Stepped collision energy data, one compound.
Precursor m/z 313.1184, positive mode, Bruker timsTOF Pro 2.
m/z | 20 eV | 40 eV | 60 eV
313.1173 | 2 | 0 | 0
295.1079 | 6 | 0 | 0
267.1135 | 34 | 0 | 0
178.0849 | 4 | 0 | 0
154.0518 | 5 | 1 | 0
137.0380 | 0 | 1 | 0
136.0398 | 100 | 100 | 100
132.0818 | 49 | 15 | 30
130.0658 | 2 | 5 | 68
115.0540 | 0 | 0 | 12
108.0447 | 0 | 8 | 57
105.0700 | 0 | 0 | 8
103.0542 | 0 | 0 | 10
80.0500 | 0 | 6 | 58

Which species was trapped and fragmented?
[M+H]+
Major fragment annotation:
267.1135 C16H15N2O2+; 136.0398 C7H6NO2+; 132.0818 C9H10N+; 130.0658 C9H8N+; 115.0540 C9H7+; 108.0447 C6H6NO+; 80.0500 C5H6N+
Formula:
C17H16N2O4
Best-matching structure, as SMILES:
C1c2ccccc2CN(C(=O)c2ccc(C)[nH]c2=O)C1C(=O)O
